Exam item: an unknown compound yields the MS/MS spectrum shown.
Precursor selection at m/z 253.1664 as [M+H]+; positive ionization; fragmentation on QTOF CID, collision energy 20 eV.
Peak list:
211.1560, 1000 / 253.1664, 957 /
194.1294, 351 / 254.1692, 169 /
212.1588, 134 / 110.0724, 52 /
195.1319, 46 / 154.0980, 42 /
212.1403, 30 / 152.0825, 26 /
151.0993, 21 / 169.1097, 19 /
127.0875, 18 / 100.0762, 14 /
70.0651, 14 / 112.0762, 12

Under [M+H]+, neutral M equals 253.1664 - 1.0073 = 252.1591 Da.
Mass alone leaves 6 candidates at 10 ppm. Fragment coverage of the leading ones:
C12H20N4O2 +2.0 ppm, 82%
C9H21FN4O3 -2.6 ppm, 78%
C10H25N2O3P -4.6 ppm, 81%
C12H20N4O2 is favoured by the fragmentation data (+2.0 ppm; RDBE 5).
Fragment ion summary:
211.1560 C10H19N4O+, loss of ketene (C2H2O)
194.1294 C10H16N3O+, loss of C2H5NO
154.0980 C7H12N3O+, loss of C5H9NO
110.0724 C5H8N3+, loss of C7H13NO2
Match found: C12H20N4O2 / CC(=O)NC1CCN(c2noc(C(C)(C)C)n2)C1
